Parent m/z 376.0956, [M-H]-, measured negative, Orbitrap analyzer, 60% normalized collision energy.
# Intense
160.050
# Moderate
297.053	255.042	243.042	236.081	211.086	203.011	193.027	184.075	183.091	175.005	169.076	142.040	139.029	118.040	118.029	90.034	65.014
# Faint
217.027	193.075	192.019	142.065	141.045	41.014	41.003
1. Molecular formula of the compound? C20H16ClN5O
2. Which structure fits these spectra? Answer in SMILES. O=C1CCCC2=C1C(c1ccccc1Cl)N1NC(c3ccncc3)=NC1=N2
